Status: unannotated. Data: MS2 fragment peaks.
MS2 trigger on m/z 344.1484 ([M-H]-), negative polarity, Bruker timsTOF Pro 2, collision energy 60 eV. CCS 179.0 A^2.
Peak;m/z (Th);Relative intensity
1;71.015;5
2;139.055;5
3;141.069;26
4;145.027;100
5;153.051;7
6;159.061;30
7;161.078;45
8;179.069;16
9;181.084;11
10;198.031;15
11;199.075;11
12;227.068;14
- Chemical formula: C17H22F3NO3
- Please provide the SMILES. CCC(Cc1ccc(C(F)(F)F)cc1)C(=O)NCC1(O)CCOC1
- Compound: N-[(3-hydroxyoxolan-3-yl)methyl]-2-{[4-(trifluoromethyl)phenyl]methyl}butanamide
